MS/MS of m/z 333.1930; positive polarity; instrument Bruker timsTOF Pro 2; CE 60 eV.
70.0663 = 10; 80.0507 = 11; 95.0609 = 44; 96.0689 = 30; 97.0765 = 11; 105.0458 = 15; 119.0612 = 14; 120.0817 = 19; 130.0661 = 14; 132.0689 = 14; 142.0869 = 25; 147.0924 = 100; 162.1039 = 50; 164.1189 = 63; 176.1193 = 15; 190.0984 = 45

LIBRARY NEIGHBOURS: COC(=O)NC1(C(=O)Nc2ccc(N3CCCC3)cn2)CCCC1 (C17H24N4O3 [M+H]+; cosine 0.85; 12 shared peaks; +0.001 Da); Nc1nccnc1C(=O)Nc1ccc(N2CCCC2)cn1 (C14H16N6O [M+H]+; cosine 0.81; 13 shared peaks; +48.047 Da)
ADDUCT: [M+H]+
FORMULA: C17H24N4O3
FRAGMENTS: 190.0984 C10H12N3O+; 164.1189 C9H14N3+; 162.1039 C9H12N3+; 147.0924 C9H11N2+; 95.0609 C5H7N2+
RDBE: 8
SMILES: COC(=O)N1CCCC(C(=O)Nc2ccc(N3CCCC3)cn2)C1
